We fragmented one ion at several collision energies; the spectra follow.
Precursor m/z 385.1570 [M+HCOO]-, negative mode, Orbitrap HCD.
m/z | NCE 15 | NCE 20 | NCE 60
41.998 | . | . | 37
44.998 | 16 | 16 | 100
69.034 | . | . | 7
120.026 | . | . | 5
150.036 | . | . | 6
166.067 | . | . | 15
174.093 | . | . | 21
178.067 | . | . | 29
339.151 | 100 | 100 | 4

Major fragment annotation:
339.151 C20H20FN2O2-; 178.067 C10H9FNO-; 174.093 C11H12NO-; 166.067 C9H9FNO-; 41.998 CNO-
Composition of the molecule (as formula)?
C20H21FN2O2
SMILES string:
Cc1ccc(CN2CC(C(=O)CNc3ccc(F)cc3)CC2=O)cc1
